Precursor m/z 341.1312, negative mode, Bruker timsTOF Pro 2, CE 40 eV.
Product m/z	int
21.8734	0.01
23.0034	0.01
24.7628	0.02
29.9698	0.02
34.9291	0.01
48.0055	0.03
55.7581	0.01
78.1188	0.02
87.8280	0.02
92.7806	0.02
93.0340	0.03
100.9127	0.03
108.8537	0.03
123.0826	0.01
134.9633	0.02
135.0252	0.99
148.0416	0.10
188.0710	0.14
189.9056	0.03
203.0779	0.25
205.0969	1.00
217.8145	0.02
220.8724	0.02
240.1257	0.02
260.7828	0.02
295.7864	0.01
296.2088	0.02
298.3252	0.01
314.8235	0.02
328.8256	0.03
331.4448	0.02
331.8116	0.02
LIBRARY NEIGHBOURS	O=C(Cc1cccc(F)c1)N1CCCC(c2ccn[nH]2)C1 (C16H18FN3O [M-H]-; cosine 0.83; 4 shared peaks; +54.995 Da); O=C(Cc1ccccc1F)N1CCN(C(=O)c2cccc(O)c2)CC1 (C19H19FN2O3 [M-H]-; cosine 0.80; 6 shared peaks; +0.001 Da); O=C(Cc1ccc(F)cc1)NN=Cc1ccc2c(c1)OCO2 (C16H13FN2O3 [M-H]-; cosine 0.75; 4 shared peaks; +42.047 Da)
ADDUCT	[M-H]-
CANDIDATE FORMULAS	C12H25ClFN4O2P (-0.9 ppm), C19H19FN2O3 (+1.5 ppm), C16H23ClF4O (+3.3 ppm), C11H24ClFN6OS (-5.9 ppm), C19H19F5 (-6.5 ppm); 66 CHNOPSFCl formulas within 10 ppm
FORMULA	C19H19FN2O3
GROUPS	amide, phenol, benzene ring, piperazine, aryl fluoride
SMILES	O=C(Cc1cccc(F)c1)N1CCN(C(=O)c2cccc(O)c2)CC1
